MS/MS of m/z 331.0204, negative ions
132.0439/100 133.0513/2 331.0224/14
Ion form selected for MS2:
[M-H]-
What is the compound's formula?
C14H13BrN4O
What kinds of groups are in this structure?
methoxy, benzene ring, pyridine, pyrazole, aryl bromide
Output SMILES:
COc1ccc(Br)c(CNc2cnc3[nH]ncc3c2)c1
Instrument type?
Bruker timsTOF Pro 2
Collision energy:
20/40/60 eV combined
Collision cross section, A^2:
165.2
